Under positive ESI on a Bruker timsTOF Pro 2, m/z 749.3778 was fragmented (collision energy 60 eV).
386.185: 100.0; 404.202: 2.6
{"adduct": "[2M+Na]+", "neutral_mass": "363.1947", "formula": "C22H25N3O2", "precursor_ion": "C44H50N6NaO4+", "fragments": "386.185 C22H25N3NaO2+"}
